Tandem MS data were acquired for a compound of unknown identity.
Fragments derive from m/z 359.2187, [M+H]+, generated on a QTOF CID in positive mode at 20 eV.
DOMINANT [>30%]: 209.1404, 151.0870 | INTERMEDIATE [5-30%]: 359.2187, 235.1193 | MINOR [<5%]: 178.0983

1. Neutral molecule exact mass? 358.2117
2. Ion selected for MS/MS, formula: C18H27N6O2+
3. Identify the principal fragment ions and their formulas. 235.1193 C11H15N4O2+, 209.1404 C10H17N4O+, 151.0870 C8H11N2O+
4. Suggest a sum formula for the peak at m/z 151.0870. C8H11N2O+
5. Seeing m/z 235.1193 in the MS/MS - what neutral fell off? C7H12N2
6. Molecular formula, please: C18H26N6O2
7. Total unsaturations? 9
8. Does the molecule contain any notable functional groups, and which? amide; pyrrolidine; pyrazole
9. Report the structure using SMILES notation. CNC(=O)C1CN(C(=O)c2c(C)n[nH]c2C(C)C)CC1c1cnn(C)c1
